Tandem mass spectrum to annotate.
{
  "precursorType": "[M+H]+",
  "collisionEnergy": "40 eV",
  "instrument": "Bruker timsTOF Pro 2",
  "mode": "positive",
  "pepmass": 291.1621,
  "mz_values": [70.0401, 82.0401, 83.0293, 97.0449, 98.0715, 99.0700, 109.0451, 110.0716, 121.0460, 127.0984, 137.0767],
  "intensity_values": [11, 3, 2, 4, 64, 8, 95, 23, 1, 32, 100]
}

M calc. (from [M+H]+): 291.1621 - 1.0073 = 290.1548 Da
17 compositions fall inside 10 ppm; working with C15H19FN4O (+1.8 ppm; RDBE 8).
Top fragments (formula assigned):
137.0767 C9H10F+, loss of C6H10N4O
127.0984 C5H11N4+, loss of C10H9FO
110.0716 C5H8N3+, loss of C10H12FNO
109.0451 C7H6F+, loss of C8H14N4O; fluorobenzyl
98.0715 C4H8N3+, loss of C11H12FNO
97.0449 C6H6F+, loss of C9H14N4O
70.0401 C2H4N3+, loss of C13H16FNO
Product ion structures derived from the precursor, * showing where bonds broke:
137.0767 *C(C)(C)c1ccc(F)cc1
127.0984 *NCc1nncn1CC
110.0716 *Cc1nncn1CC
98.0715 *c1nncn1CC
Annotation: CCn1cnnc1CNC(=O)C(C)(C)c1ccc(F)cc1, C15H19FN4O
